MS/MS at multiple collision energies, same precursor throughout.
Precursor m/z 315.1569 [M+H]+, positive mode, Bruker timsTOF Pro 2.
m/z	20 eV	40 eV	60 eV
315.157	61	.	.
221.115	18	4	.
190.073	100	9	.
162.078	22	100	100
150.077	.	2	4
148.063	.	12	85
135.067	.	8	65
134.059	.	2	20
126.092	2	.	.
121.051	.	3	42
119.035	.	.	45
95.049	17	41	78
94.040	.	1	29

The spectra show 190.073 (C8H8N5O+) as the strongest signal at low energy, with 162.078 (C7H8N5+) taking its place at high energy.
formula	C15H18N6O2
smiles	Cc1occc1CN(C)C(=O)CN(C)c1ncnc2nc[nH]c12
